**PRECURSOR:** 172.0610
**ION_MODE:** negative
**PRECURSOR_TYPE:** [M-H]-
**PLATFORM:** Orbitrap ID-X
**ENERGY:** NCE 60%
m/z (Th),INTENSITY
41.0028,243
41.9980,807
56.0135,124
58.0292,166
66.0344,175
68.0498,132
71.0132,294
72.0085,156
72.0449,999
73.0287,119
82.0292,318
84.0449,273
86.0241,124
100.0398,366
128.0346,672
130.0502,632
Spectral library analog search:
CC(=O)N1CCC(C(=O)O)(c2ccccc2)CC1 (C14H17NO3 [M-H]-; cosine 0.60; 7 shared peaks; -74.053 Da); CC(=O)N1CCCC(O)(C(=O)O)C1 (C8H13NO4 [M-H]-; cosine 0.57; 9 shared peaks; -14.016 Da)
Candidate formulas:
C7H11NO4 (-3.1 ppm), C8H12FNS (+4.8 ppm)
What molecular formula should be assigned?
C7H11NO4
Give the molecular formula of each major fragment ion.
130.0502 C5H8NO3-; 128.0346 C5H6NO3-; 100.0398 C4H6NO2-; 84.0449 C4H6NO-; 82.0292 C4H4NO-; 72.0449 C3H6NO-; 71.0132 C3H3O2-; 41.9980 CNO-
Which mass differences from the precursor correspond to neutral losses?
C2H2O (ketene) to 130.0502
Marker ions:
41.9980 = cyanate
Superclass/class:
Amino acids, peptides, and analogues
Give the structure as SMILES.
CC(=O)N1CC(O)CC1C(=O)O
